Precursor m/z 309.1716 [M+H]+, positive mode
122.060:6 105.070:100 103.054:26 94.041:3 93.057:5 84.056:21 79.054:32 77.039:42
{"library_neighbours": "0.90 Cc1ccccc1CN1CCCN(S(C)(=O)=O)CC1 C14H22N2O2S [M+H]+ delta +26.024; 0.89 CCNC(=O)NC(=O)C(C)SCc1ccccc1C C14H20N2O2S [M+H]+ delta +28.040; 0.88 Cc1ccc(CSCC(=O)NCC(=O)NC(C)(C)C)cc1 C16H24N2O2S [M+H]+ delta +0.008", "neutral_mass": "308.1637", "candidate_formulas": "C15H21FN4O2 (-1.7 ppm), C18H20N4O (+2.0 ppm), C17H25ClN2O (-4.0 ppm), C12H25ClN4O3 (+9.1 ppm); 25 CHNOPSFCl formulas within 10 ppm", "formula": "C18H20N4O", "rdbe": "11", "name": "N-[(1-methyl-1H-1,2,4-triazol-5-yl)methyl]-3-[(2-methylphenyl)methoxy]aniline", "smiles": "Cc1ccccc1COc1cccc(NCc2ncnn2C)c1", "instrument": "Bruker timsTOF Pro 2", "collision_energy": "60 eV", "ccs": "167.9"}
